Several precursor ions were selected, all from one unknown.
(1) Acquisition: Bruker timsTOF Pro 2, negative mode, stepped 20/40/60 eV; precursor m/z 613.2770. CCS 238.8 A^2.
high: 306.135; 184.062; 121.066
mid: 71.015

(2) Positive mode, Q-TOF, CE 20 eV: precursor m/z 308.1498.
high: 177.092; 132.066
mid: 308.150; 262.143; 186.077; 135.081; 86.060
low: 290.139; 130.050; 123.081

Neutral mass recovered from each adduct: 307.1421 from 613.2770 as [2M-H]-, 307.1425 from 308.1498 as [M+H]+.
Q: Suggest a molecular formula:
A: C16H21NO5
Q: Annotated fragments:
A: from the [M+H]+ precursor, 186.077 C8H12NO4+, 177.092 C11H13O2+, 135.081 C9H11O+, 132.066 C5H10NO3+, 86.060 C4H8NO+
Q: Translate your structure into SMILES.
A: Cc1ccc(OCCC(=O)N2CCOCC2C(=O)O)cc1C
